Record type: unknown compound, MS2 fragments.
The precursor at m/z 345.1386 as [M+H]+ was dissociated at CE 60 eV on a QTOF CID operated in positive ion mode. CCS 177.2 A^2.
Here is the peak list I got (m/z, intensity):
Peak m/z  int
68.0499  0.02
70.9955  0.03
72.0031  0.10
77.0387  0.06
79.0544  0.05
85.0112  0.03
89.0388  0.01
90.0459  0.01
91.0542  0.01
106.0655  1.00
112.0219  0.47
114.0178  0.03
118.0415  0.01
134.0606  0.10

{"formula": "C17H20N4O2S", "smiles": "C(c1ccc(C(N)=O)cc1)N(C(=O)NCc1nc(C)cs1)C1CC1"}
